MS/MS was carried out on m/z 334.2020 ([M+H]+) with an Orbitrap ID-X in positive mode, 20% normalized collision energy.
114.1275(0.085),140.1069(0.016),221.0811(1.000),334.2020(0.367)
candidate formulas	C12H24F5N5 (-1.4 ppm), C19H27NO4 (+2.1 ppm), C17H32FNS2 (-3.9 ppm); 9 CHNOPSFCl formulas within 5 ppm
formula	C19H27NO4
fragments	221.0811 C12H13O4+; 114.1275 C7H16N+
rdbe	7
class	Phenylpropanoids and polyketides / Cinnamic acids and derivatives
name	Cinoctramide
smiles	COc1cc(C=CC(=O)N2CCCCCCC2)cc(OC)c1OC
